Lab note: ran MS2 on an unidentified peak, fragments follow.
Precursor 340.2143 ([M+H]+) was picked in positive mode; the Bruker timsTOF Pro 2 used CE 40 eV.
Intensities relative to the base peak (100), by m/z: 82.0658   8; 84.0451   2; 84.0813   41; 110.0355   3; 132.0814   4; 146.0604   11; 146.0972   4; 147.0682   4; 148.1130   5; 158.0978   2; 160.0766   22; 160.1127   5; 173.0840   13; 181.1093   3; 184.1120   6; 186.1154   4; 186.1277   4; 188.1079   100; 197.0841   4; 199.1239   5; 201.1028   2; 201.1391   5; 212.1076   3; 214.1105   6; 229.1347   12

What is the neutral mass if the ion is [M+H]+? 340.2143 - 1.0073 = 339.2070 Da.
Considering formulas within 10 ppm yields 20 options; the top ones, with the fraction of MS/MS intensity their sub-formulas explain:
C16H26FN5O2 -0.1 ppm, 90%
C17H30N3O2P -1.6 ppm, 90%
C19H25N5O +3.3 ppm, 100%
The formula C19H25N5O best accounts for the observed fragments, at +3.3 ppm and RDBE 10.
Candidate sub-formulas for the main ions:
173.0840 C9H9N4+, loss of C10H17NO
160.0766 C10H10NO+, loss of C9H16N4
146.0604 C9H8NO+, loss of C10H18N4
84.0813 C5H10N+, loss of C14H16N4O; tetrahydropyridinium (piperidine type)
82.0658 C5H8N+, loss of C14H18N4O
Note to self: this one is Cc1ccc2c(c1)N(C(=O)c1nnn(C3CCNCC3)c1C)CCC2, C19H25N5O.
